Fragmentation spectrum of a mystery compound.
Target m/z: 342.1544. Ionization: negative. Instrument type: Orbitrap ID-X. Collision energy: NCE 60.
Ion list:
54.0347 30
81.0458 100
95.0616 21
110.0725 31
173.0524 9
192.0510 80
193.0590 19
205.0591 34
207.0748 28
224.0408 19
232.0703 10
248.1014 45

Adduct [M-H]- -> M = 342.1544 + 1.0073 = 343.1617 Da
For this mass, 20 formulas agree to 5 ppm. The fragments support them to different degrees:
C15H20F3N5O -0.9 ppm, 93%
C10H26FN7OS2 -2.2 ppm, 93%
C18H19F2N5 +2.4 ppm, 96%
C12H21N7O5 +3.7 ppm, 91%
Top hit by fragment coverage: C18H19F2N5 [+2.4 ppm, RDBE 11]
Interpretation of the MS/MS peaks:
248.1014 C13H12F2N3-, loss of C5H6N2
207.0748 C11H9F2N2-, loss of C7H9N3
205.0591 C11H7F2N2-, loss of C7H11N3
193.0590 C10H7F2N2-, loss of C8H11N3
192.0510 C10H6F2N2-, loss of C8H12N3
110.0725 C5H8N3-, loss of C13H10F2N2
95.0616 C5H7N2-, loss of C13H11F2N3
81.0458 C4H5N2-, loss of C14H13F2N3
54.0347 C3H4N-, loss of C15H14F2N4
Substructures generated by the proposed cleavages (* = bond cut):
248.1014 *NC1CCc2nc(-c3ccc(F)cc3F)cn2C1
110.0725 *NCc1[nH]ncc1C
95.0616 *Cc1[nH]ncc1C
81.0458 *c1[nH]ncc1C
Formula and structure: C18H19F2N5; Cc1cn[nH]c1CNC1CCc2nc(-c3ccc(F)cc3F)cn2C1
